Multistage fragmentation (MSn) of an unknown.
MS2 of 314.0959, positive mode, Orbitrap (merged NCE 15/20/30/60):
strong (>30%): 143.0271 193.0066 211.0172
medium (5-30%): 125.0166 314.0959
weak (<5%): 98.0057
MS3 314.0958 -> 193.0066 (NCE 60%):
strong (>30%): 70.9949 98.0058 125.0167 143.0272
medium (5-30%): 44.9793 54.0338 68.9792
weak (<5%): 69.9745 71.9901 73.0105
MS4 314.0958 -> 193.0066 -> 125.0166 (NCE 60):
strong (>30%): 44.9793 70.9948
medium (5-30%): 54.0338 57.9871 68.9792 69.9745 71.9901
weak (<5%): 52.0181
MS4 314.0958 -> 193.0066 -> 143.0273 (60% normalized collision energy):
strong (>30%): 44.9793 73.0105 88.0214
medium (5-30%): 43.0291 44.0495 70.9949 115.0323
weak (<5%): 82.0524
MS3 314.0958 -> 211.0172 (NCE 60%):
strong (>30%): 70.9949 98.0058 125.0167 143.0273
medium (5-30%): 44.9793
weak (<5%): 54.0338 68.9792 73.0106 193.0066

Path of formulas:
C16H16N3O2S+ -(C8H11N)-> C8H5N2O2S+ -(C3O2)-> C5H5N2S+
adduct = [M+H]+
formula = C16H15N3O2S
smiles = CCN(C(=O)c1cnc2scc(C)n2c1=O)c1ccccc1
